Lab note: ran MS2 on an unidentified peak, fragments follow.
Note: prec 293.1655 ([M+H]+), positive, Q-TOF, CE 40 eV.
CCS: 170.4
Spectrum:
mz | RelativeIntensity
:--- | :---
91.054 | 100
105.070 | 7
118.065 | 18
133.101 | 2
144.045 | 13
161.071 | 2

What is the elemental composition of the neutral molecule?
C19H20N2O
Structure, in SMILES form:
CC(C)C(NC(=O)c1c[nH]c2ccccc12)c1ccccc1
